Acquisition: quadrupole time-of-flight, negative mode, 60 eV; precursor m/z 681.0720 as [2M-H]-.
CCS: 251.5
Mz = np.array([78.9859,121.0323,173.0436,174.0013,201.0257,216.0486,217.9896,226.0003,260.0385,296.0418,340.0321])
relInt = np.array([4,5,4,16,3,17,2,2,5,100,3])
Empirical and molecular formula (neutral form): C14H15NO5S2. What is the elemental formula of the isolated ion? C28H29N2O10S4-. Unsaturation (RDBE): 8. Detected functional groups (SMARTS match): carboxylic acid; amide; sulfone; benzene ring; thiophene. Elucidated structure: CC(C)(C(=O)Nc1ccc2sc(C(=O)O)cc2c1)S(C)(=O)=O. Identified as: 5-(2-methanesulfonyl-2-methylpropanamido)-1-benzothiophene-2-carboxylic acid.
